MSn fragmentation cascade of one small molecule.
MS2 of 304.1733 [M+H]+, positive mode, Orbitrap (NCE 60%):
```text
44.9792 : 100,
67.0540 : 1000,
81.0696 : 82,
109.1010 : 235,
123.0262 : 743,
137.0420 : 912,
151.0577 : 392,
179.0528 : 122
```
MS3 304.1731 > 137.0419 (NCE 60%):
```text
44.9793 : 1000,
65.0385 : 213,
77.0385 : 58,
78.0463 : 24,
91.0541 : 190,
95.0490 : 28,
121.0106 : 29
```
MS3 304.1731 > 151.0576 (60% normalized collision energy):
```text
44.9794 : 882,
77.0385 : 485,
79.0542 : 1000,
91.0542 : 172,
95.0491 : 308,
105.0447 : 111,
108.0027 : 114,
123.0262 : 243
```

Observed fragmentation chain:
C18H26NOS+ -(C10H17NO)-> C8H9S+
C18H26NOS+ -(C9H15NO)-> C9H11S+
formula: C18H25NOS
smiles: Cc1ccc(SCCC(=O)NCCC2=CCCCC2)cc1
